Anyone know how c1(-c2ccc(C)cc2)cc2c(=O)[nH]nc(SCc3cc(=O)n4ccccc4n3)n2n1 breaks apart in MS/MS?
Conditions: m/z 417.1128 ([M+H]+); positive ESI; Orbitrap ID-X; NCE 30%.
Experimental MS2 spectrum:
191.027 ... 100 [C9H7N2OS+]
234.033 ... 49
160.063 ... 39 [C9H8N2O+]
163.033 ... 20 [C8H7N2S+]
227.093 ... 18 [C12H11N4O+]
417.113 ... 11 [C21H17N6O2S+]
132.068 ... 4 [C8H8N2+]
233.049 ... 4
